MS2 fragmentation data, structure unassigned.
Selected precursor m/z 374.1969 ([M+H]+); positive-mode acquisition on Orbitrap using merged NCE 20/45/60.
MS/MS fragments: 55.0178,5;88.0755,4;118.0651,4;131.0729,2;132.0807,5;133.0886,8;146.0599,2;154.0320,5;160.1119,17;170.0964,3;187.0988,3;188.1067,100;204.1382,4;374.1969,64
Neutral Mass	373.1903
Precursor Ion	C22H24N5O+
Fragments	188.1067 C12H14NO+; 160.1119 C11H14N+; 133.0886 C9H11N+
Formula	C22H23N5O
Rdbe	14
Groups	lactam; aniline nitrogen; benzene ring; pyridine; pyrimidine
Smiles	Cc1nc(NCc2cccc(N3CCCCC3=O)c2)cc(-c2ccccn2)n1
